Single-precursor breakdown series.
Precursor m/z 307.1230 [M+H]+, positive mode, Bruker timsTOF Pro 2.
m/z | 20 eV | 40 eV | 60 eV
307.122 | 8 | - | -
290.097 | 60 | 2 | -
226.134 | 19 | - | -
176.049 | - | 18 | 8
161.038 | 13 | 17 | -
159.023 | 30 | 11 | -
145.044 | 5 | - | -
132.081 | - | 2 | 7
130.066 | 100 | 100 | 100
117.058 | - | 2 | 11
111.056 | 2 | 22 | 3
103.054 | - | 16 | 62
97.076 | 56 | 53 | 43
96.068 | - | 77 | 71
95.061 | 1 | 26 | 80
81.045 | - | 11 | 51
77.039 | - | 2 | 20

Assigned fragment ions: 290.097 C14H16N3O2S+; 161.038 C5H9N2O2S+; 130.066 C9H8N+; 117.058 C8H7N+; 103.054 C8H7+; 97.076 C5H9N2+; 96.068 C5H8N2+; 95.061 C5H7N2+. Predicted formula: C14H18N4O2S. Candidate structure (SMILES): Cc1ncc(S(=O)(=O)NC2Cc3ccccc3C2N)n1C.
